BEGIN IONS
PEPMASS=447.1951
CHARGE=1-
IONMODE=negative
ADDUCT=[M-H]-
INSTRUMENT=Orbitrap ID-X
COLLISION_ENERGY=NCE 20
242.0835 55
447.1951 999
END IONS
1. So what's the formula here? C24H25FN6O2
2. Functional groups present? amide, benzene ring, pyrazole, pyrimidine, aryl fluoride
3. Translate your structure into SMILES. CC(C)Oc1ccc(C(=O)NCCn2ncc3c(NCc4ccc(F)cc4)ncnc32)cc1
